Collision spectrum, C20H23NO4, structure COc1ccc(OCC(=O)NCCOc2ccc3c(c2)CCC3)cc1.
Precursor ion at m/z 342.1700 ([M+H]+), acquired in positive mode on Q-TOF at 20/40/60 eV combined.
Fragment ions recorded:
77.0387:4 C6H5+
85.0524:24 C4H7NO+
95.0496:4 C6H7O+
107.0495:2 C7H7O+
109.0653:6 C7H9O+
123.0446:13 C7H7O2+
137.0604:35 C8H9O2+
147.0684:2 C9H9NO+
162.0924:2 C10H12NO+
208.0978:100 C11H14NO3+
342.1703:5 C20H24NO4+
